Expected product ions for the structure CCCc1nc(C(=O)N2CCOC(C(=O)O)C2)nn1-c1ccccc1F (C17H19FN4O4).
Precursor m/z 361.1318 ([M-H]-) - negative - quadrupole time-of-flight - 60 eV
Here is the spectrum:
DOMINANT [30-100%]: [130.0530	155.0491	157.0770	159.0926]
MINOR [0-5%]: [156.0704	168.0568]
